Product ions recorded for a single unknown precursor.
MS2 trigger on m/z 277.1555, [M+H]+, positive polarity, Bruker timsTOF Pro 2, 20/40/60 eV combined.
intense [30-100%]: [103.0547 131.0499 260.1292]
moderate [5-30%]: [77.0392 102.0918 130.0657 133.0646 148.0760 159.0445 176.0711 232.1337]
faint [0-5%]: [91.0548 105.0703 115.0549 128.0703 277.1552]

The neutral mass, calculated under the [M+H]+ assumption, is 277.1555 - 1.0073 = 276.1482 Da.
Tolerance 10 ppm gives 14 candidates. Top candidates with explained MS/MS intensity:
C8H20N8OS +0.5 ppm, 61%
C15H20N2O3 +3.0 ppm, 100%
C10H21ClN6O +6.1 ppm, 55%
C9H21N6O2P +6.7 ppm, 63%
C8H17FN8O2 +8.6 ppm, 85%
Fragment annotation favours C15H20N2O3, with a +3.0 ppm error and RDBE of 7.
Annotated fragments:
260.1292 C15H18NO3+, loss of ammonia (H3N)
232.1337 C14H18NO2+, loss of formamide (or NH3 + CO) (CH3NO)
159.0445 C10H7O2+, loss of C5H14N2O
131.0499 C9H7O+, loss of C6H14N2O2
103.0547 C8H7+, loss of C7H14N2O3
Likely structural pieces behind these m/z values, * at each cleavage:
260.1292 *C(=O)c1ccccc1CCC(=O)N1CCOC(C)C1
232.1337 *c1ccccc1CCC(=O)N1CCOC(C)C1
159.0445 *C(=O)CCc1ccccc1C(*)=O
103.0547 *CCc1ccccc1*
Verdict: CC1CN(C(=O)CCc2ccccc2C(N)=O)CCO1 (formula C15H20N2O3).
